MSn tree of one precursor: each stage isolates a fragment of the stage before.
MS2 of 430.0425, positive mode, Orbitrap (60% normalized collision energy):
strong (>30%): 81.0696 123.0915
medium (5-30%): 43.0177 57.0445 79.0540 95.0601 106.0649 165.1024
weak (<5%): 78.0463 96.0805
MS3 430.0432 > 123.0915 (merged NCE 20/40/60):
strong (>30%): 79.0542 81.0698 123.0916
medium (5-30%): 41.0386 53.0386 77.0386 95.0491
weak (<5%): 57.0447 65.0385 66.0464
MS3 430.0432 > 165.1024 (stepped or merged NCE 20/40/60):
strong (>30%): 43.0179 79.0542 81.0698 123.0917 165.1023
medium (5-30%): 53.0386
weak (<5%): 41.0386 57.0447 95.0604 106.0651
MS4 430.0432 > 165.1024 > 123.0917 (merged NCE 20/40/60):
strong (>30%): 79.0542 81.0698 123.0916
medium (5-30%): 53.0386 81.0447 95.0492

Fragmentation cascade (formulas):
C16H21BrN3O4S+ -(C9H10BrNO4S)-> C7H11N2+
C16H21BrN3O4S+ -(C7H8BrNO3S)-> C9H13N2O+ -(C2H2O)-> C7H11N2+
{"adduct": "[M+H]+", "formula": "C16H20BrN3O4S", "smiles": "C1CCC(NS(=O)(=O)c2ccc(OC)c(Br)c2)(c2noc(C)n2)CC1"}
